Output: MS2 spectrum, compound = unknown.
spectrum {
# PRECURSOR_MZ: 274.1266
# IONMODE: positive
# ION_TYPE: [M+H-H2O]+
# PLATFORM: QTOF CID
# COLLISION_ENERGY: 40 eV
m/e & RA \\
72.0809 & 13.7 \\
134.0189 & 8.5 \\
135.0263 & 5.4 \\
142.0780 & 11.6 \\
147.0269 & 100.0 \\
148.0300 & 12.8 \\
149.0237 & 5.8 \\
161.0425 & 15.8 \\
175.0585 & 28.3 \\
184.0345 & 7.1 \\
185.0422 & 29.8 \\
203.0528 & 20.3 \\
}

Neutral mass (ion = [M+H-H2O]+): 274.1266 + 17.0033 = 291.1299 Da.
20 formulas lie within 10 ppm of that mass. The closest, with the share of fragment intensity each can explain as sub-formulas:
C10H20F3NO5 +1.8 ppm, 83%
C16H21NO2S +2.0 ppm, 93%
C9H18FN7OS +7.3 ppm, 93%
C7H20F2N5O3P +9.3 ppm, 81%
Result: C16H21NO2S (+2.0 ppm, RDBE 7). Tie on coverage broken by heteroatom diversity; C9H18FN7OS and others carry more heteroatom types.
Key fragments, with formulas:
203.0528 C12H11OS+, loss of C4H9N
185.0422 C12H9S+, loss of C4H11NO
184.0345 C12H8S+, loss of C4H12NO
175.0585 C11H11S+, loss of C5H9NO
161.0425 C10H9S+, loss of C6H11NO
147.0269 C9H7S+, loss of C7H13NO
135.0263 C8H7S+, loss of C8H13NO
134.0189 C8H6S+, loss of C8H14NO
72.0809 C4H10N+, loss of C12H10OS
Possible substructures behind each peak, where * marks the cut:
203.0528 *C(=O)CCCc1csc2ccccc12
175.0585 *CCCc1csc2ccccc12
161.0425 *CCc1csc2ccccc12
147.0269 *Cc1csc2ccccc12
Structure: CC(C)(O)CNC(=O)CCCc1csc2ccccc12 (C16H21NO2S).
